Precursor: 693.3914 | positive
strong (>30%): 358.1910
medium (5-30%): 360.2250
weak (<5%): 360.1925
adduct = [2M+Na]+
formula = C18H26FN3O2
instrument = Bruker timsTOF Pro 2
collision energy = 20 eV
ccs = 259.7
